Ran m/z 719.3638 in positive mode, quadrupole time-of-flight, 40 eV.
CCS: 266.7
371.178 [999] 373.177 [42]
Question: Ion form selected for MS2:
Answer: [2M+Na]+
Question: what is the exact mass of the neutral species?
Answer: 348.1871
Question: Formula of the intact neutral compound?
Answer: C19H28N2O2S
